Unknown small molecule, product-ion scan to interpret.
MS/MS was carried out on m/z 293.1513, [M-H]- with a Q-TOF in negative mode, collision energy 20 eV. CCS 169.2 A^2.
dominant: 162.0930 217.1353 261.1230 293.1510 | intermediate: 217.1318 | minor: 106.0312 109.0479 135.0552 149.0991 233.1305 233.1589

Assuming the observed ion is [M-H]-, M is 293.1513 + 1.0073 = 294.1586 Da.
The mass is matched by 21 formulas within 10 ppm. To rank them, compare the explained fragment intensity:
C8H22N8O2S -0.2 ppm, 98%
C15H22N2O4 +2.1 ppm, 98%
C9H23N6O3P +5.6 ppm, 98%
C8H19FN8O3 +7.3 ppm, 98%
C12H23FN2O5 -1.8 ppm, 67%
Equal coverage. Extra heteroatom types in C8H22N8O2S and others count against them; C15H22N2O4 stands (+2.1 ppm, RDBE 6).
Given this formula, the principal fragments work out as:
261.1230 C14H17N2O3-, loss of methanol (CH4O)
233.1305 C13H17N2O2-, loss of C2H4O2
217.1353 C13H17N2O-, loss of C2H4O3
Name: methyl 1-(3-ethyl-5-methyl-1,2-oxazole-4-amido)cyclohexane-1-carboxylate; Formula: C15H22N2O4; SMILES: CCc1noc(C)c1C(=O)NC1(C(=O)OC)CCCCC1
